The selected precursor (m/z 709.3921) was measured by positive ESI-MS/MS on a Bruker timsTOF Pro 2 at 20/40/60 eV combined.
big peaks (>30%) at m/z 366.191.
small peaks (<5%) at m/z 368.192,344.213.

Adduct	[2M+Na]+
Formula	C18H25N5O2
Fragments	366.191 C18H25N5NaO2+
